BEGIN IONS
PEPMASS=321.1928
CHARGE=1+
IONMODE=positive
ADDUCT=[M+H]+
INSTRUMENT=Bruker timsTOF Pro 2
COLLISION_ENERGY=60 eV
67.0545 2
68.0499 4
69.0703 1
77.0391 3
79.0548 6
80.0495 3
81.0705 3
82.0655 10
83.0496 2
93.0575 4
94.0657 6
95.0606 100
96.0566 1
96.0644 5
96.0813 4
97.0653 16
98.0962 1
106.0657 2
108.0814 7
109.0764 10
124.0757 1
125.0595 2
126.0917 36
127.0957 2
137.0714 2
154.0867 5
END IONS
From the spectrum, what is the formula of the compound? C16H24N4O3
Assigned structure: c1cc(CCC(=O)N2CC3COCCC3(C(=O)NC)C2)n(C)n1
